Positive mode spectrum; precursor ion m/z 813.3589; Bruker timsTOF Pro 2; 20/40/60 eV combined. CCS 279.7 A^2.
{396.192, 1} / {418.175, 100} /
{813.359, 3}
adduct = [2M+Na]+
formula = C22H25N3O4
precursor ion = C44H50N6NaO8+
fragments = 418.175 C22H25N3NaO4+
